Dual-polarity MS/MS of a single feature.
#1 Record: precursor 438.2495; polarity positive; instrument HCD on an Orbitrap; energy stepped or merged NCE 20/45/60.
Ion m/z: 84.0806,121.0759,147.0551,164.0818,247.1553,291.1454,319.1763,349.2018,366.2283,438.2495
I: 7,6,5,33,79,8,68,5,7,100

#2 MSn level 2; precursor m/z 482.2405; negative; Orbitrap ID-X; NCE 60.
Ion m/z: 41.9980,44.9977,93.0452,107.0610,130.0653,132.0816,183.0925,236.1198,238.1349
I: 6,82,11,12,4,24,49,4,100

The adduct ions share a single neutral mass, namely 437.2422 from 438.2495 as [M+H]+; 437.2423 from 482.2405 as [M+HCOO]-.
Question: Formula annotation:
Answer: C24H31N5O3
Question: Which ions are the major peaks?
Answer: from the [M+HCOO]- precursor, 238.1349 C15H16N3-, 132.0816 C9H10N-, 107.0610 C6H7N2-, 93.0452 C5H5N2-, 44.9977 CHO2-
Question: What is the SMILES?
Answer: CCOC(=O)N1CCC(NC(=O)c2ccnc(N3CCNC(c4ccccc4)C3)c2)CC1
Question: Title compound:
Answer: ETHYL 4-[2-(3-PHENYLPIPERAZIN-1-YL)PYRIDINE-4-AMIDO]PIPERIDINE-1-CARBOXYLATE
